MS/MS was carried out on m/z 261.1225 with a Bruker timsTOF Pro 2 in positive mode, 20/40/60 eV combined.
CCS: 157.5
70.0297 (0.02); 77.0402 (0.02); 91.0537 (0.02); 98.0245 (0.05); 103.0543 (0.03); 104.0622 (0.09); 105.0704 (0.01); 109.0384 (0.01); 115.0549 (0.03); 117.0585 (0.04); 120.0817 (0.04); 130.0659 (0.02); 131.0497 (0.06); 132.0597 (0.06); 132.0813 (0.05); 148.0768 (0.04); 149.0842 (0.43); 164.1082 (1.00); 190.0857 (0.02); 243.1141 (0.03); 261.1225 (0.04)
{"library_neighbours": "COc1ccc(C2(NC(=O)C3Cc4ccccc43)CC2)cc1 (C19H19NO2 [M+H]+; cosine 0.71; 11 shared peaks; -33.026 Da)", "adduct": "[M+H-NH3]+", "candidate_formulas": "C8H20N7O2P (+0.6 ppm), C14H19N3O3 (-3.1 ppm), C10H23N5S2 (+8.2 ppm), C15H17F2N3 (+9.8 ppm); 13 CHNOPSFCl formulas within 10 ppm", "formula": "C14H19N3O3", "smiles": "C(CNC(N)=O)C(=O)Nc1c(OC)ccc2c1CCC2"}
